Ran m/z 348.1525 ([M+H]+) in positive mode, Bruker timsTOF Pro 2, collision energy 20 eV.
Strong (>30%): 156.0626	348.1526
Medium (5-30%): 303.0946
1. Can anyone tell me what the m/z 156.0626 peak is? C8H8F2N+
2. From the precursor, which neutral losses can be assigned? C2H7N (dimethylamine or ethylamine) to 303.0946
3. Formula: C18H19F2N3O2
4. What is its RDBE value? 10
5. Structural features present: amide, aniline nitrogen, benzene ring, aryl fluoride
6. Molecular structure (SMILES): CN(C)C(=O)c1ccc(NC(=O)CN(C)c2c(F)cccc2F)cc1
